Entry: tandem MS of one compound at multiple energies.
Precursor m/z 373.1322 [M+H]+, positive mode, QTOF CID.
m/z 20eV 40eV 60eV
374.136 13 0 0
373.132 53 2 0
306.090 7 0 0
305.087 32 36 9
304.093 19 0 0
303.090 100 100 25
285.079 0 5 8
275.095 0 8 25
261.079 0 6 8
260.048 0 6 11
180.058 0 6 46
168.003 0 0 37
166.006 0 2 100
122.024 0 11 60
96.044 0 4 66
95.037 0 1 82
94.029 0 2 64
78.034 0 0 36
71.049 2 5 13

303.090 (C16H16ClN2O2+) dominates at low energy and 166.006 (C8H5ClNO+) at high energy.
1. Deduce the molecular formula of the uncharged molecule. C20H21ClN2O3
2. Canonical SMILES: O=C(c1ccnc(OC2CCOC2)c1)N1CCCCc2c(Cl)cccc21
